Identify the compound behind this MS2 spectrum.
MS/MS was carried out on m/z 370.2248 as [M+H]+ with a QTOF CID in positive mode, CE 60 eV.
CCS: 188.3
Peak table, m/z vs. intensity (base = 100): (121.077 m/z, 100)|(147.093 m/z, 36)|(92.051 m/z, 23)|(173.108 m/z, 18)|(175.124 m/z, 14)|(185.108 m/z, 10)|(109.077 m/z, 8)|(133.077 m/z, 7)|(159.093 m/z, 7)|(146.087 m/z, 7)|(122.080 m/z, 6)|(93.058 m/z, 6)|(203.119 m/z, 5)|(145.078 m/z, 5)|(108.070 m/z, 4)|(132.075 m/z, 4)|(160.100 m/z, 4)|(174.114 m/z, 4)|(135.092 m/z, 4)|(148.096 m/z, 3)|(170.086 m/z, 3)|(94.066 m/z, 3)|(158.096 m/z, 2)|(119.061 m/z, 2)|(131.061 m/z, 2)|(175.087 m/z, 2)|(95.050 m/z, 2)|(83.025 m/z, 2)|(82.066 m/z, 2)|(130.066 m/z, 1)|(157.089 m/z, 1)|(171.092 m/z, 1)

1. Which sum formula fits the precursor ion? C20H28N5O2+
2. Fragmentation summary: 175.124 C11H15N2+; 173.108 C11H13N2+; 147.093 C9H11N2+; 121.077 C7H9N2+; 92.051 C6H6N+
3. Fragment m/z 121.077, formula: C7H9N2+
4. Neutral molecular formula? C20H27N5O2
5. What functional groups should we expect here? amide; aniline nitrogen; pyridine; piperidine
6. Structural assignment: Cc1ccc(N2CCC(C(=O)N3CCC(c4nc(C)no4)CC3)CC2)nc1
7. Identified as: 5-methyl-2-{4-[4-(3-methyl-1,2,4-oxadiazol-5-yl)piperidine-1-carbonyl]piperidin-1-yl}pyridine
